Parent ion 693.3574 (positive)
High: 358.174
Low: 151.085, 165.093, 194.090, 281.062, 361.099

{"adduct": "[2M+Na]+", "neutral_mass": "335.1845", "formula": "C17H25N3O4", "smiles": "CCN1CCN(C(=O)NC(C)c2ccc(OC)cc2OC)CC1=O", "name": "N-[(1R)-1-(2,4-dimethoxyphenyl)ethyl]-4-ethyl-3-oxopiperazine-1-carboxamide", "instrument": "Bruker timsTOF Pro 2", "collision_energy": "40 eV", "ccs": "254.1"}
